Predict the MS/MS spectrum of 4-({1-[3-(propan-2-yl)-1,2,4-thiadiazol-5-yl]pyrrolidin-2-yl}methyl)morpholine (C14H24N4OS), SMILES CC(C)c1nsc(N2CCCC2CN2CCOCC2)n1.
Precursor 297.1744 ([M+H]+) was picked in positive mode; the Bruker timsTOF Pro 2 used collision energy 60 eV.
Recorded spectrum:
INTENSE (>30%):
71.991, 102.038, 108.069, 109.077, 114.038, 156.060
MODERATE (5-30%):
80.050, 82.066, 83.073, 85.011, 87.002, 100.077
